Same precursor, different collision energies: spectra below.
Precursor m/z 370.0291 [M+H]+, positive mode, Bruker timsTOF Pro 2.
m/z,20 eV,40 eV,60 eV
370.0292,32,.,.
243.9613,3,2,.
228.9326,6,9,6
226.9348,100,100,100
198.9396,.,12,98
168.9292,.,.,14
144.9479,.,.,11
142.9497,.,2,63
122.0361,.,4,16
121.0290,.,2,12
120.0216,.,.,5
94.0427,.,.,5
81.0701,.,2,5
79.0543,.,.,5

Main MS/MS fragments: 226.9348 C8H4BrO3+, 198.9396 C7H4BrO2+, 168.9292 C6H2BrO+, 142.9497 C5H4Br+, 122.0361 C7H6O2+, 121.0290 C7H5O2+
What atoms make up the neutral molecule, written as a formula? C15H16BrNO5
Proposed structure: O=C(O)C1CCC(NC(=O)c2cc3c(cc2Br)OCO3)CC1
